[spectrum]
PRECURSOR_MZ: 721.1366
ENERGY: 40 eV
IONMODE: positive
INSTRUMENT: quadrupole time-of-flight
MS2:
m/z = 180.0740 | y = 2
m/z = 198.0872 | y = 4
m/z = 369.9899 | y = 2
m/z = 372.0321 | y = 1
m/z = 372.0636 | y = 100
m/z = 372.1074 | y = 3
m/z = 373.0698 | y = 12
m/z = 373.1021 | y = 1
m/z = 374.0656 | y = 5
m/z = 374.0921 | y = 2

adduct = [2M+Na]+
neutral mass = 349.0742
formula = C15H13ClFN5O2
rdbe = 11
